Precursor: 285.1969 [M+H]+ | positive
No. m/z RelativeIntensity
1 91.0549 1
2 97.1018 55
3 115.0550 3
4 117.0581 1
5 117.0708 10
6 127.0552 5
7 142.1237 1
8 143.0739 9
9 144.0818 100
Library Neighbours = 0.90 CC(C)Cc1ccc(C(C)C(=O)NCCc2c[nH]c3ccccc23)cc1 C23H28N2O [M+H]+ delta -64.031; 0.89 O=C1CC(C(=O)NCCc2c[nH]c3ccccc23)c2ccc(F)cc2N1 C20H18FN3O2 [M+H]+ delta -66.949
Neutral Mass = 284.1889
Formula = C18H24N2O
Precursor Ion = C18H25N2O+
Groups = amide; benzene ring; indole
Smiles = CCC1(C(=O)NCCc2c[nH]c3ccccc23)CCCC1
Instrument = Bruker timsTOF Pro 2
Collision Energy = 40 eV
Ccs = 165.5
